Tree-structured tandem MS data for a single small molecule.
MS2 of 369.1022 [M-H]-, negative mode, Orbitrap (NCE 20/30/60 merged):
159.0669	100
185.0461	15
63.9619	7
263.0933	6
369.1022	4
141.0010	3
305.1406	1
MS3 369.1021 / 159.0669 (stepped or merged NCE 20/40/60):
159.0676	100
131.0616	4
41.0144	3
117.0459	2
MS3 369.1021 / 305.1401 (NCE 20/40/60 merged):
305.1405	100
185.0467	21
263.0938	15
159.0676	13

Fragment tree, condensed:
C18H17N4O3S-, minus C10H10O3S gives C8H7N4-
Question: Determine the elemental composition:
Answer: C18H18N4O3S
Question: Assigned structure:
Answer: CC(C)S(=O)(=O)c1ccccc1C(=O)Nc1cccc(-c2ncn[nH]2)c1
